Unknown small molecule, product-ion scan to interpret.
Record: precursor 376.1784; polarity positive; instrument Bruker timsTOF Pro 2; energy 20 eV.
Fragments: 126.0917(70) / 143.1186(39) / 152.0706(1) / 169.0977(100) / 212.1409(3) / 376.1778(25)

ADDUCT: [M+H]+
PRECURSOR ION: C18H23FN5O3+
FORMULA: C18H22FN5O3
RDBE: 10
NAME: 3-(carbamoylmethyl)-N-{1-[3-(3-fluorophenyl)-1,2,4-oxadiazol-5-yl]ethyl}piperidine-1-carboxamide
SMILES: CC(NC(=O)N1CCCC(CC(N)=O)C1)c1nc(-c2cccc(F)c2)no1
